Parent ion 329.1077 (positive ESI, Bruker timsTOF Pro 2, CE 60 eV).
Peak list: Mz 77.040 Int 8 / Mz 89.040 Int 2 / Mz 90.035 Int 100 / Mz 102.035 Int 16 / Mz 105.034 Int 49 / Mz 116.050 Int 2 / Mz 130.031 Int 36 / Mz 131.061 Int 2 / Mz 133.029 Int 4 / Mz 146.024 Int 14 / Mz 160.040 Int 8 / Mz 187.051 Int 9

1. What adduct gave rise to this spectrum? [M+H]+
2. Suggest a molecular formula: C16H16N4O2S
3. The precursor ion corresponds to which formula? C16H17N4O2S+
4. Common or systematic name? 2-(5-methyl-1,3,4-oxadiazol-2-yl)-N-(4-propyl-1,3-thiazol-2-yl)benzamide
5. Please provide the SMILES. CCCc1csc(NC(=O)c2ccccc2-c2nnc(C)o2)n1
